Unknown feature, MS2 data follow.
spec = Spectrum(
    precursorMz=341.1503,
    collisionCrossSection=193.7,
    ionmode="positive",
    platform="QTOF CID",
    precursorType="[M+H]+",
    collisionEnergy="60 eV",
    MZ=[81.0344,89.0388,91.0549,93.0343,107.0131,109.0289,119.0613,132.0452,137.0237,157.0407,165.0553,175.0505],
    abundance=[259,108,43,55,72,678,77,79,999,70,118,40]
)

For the [M+H]+ case the neutral comes to 341.1503 - 1.0073 = 340.1430 Da.
Mass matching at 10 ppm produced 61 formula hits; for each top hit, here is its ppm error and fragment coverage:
C12H20N8O2S +0.1 ppm, 100%
C19H20N2O4 +2.1 ppm, 100%
C13H21N6O3P +5.1 ppm, 100%
Tie-break: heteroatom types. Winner C19H20N2O4 (+2.1 ppm, RDBE 11); runner-up C12H20N8O2S needs more element kinds.
Assign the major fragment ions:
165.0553 C9H9O3+, loss of C10H12N2O
157.0407 C9H5N2O+, loss of C10H16O3
132.0452 C8H6NO+, loss of C11H15NO3
119.0613 C7H7N2+, loss of C12H14O4
89.0388 C7H5+, loss of C12H16N2O4
Observed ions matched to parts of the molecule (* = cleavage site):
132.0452 *c1ccc2c(c1)C(=O)NC2
Record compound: 3,4-diethoxy-N-(3-oxo-2,3-dihydro-1H-isoindol-5-yl)benzamide [C19H20N2O4] CCOc1ccc(C(=O)Nc2ccc3c(c2)C(=O)NC3)cc1OCC
